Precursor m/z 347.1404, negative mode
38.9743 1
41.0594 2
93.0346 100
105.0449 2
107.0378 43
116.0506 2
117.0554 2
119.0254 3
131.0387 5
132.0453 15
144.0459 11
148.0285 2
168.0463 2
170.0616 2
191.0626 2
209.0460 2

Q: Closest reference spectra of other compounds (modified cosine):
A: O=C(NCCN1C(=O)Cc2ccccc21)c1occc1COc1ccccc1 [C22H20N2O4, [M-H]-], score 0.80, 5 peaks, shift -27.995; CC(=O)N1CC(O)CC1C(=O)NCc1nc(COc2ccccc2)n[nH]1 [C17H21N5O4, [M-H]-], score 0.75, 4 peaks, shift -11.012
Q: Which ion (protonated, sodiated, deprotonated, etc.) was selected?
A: [M-H]-
Q: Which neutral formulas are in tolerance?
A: C21H20N2O3 (+0.8 ppm), C21H23ClF2 (+5.9 ppm), C16H26FO5P (-7.2 ppm), C13H21FN4O6 (+9.1 ppm); 69 CHNOPSFCl formulas within 10 ppm
Q: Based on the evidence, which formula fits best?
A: C21H20N2O3
Q: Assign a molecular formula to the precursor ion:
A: C21H19N2O3-
Q: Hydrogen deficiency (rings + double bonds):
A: 13
Q: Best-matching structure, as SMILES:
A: c1cccc(COC)c1C(=O)NCc1ccc(Oc2ccccc2)nc1
Q: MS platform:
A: Bruker timsTOF Pro 2
Q: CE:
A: 60 eV
Q: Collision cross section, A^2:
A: 193.8
